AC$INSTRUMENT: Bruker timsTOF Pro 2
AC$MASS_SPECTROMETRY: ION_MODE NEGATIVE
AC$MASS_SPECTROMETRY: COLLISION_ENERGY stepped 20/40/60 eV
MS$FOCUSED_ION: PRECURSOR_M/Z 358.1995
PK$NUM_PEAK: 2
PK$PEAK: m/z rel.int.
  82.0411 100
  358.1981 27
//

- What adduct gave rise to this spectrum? [M-H]-
- Neutral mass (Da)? 359.2070
- Formula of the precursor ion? C17H24N7O2-
- Key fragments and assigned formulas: 82.0411 C3H4N3-
- The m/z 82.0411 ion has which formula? C3H4N3-
- If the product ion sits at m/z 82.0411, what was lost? C14H20N4O2
- Identify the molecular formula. C17H25N7O2
- Total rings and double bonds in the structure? 9
- Connectivity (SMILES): CCN1C(=O)CC(C(=O)NCCn2cnnc2C)C1c1cnn(C)c1C
